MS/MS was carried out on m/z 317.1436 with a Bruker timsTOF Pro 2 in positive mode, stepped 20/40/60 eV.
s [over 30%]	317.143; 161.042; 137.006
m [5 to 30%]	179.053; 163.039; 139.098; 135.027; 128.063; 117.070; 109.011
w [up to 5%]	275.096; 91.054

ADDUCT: [M+H]+
FORMULA: C16H20N4OS
SMILES: CC(C)Sc1ccccc1C(=O)Nc1nnc2n1CCCC2
